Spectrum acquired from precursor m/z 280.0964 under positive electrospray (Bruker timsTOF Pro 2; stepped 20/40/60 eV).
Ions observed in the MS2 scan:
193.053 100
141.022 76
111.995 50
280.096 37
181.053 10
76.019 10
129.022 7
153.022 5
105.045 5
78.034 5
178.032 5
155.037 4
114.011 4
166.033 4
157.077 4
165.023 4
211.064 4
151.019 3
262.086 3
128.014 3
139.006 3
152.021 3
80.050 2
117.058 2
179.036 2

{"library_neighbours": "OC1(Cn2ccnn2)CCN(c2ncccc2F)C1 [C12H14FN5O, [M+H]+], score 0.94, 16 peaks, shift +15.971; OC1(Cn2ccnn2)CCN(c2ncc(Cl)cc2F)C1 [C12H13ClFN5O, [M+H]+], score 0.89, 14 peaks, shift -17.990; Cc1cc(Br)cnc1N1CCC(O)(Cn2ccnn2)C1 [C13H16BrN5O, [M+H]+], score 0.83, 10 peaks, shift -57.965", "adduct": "[M+H]+", "formula": "C12H14ClN5O", "fragments": "193.053 C10H10ClN2+; 141.022 C6H6ClN2+; 111.995 C5H3ClN+", "smiles": "OC1(Cn2ccnn2)CCN(c2ncccc2Cl)C1"}
